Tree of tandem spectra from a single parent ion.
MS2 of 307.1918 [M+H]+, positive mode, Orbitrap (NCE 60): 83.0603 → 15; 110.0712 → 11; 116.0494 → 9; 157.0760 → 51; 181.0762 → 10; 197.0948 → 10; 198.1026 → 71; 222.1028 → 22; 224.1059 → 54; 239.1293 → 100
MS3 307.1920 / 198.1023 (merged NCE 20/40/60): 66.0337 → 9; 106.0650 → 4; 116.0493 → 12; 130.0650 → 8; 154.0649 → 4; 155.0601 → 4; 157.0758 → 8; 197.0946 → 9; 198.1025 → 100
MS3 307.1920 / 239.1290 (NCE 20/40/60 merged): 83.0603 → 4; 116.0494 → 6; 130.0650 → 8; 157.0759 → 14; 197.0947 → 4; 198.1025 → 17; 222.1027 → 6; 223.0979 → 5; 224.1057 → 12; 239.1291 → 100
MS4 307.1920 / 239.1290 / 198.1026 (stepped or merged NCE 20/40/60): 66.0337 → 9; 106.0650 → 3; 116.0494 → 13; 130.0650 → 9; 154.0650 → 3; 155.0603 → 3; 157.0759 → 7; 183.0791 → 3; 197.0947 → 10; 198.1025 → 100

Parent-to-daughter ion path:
C19H23N4+, minus C7H11N gives C12H12N3+
C19H23N4+, minus C5H8 gives C14H15N4+, minus C2H3N gives C12H12N3+
Question: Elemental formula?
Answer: C19H22N4
Question: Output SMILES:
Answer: Cc1cc(NC2CCCC2)n2nc(C)c(-c3ccccc3)c2n1
